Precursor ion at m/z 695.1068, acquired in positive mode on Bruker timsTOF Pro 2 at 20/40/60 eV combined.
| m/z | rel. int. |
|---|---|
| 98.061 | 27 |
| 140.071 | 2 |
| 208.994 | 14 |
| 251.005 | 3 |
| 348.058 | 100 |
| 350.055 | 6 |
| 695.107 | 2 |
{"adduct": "[2M+H]+", "neutral_mass": "347.0495", "formula": "C16H14ClN3O2S", "fragments": "98.061 C5H8NO+", "smiles": "O=C1CCCC(Cc2nc(-c3sc4ccccc4c3Cl)no2)N1", "name": "6-{[3-(3-chloro-1-benzothiophen-2-yl)-1,2,4-oxadiazol-5-yl]methyl}piperidin-2-one"}
